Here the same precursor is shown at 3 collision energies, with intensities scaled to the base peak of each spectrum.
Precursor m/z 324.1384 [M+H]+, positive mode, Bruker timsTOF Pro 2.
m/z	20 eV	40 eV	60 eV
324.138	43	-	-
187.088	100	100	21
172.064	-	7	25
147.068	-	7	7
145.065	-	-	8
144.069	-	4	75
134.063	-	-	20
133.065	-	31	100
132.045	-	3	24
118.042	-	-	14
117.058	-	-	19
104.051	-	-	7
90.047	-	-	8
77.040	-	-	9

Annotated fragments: 187.088 C11H11N2O+, 172.064 C10H8N2O+, 144.069 C9H8N2+, 134.063 C5H12NOS+, 118.042 C3H8N3S+. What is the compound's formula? C15H21N3O3S. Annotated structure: CCCCS(=O)(=O)NCc1nc(-c2ccc(OC)cc2)c[nH]1.
